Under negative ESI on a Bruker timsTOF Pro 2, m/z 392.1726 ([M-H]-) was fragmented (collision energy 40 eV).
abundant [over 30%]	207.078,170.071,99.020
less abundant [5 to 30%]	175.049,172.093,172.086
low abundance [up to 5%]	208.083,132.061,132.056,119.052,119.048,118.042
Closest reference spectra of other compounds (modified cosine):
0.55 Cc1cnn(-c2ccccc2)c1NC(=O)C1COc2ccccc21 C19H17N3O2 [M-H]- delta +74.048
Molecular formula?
C21H23N5O3
Identify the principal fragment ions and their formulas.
207.078 C10H11N2O3-; 170.071 C10H8N3-; 99.020 C3H3N2O2-
How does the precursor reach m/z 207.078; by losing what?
C11H11N3
Compound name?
2-methoxy-N-[2-oxo-2-(3-{[1,2,4]triazolo[4,3-a]pyridin-3-yl}piperidin-1-yl)ethyl]benzamide
Any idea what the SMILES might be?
O=C(CNC(=O)c1ccccc1OC)N1CCCC(c2nnc3ccccn23)C1
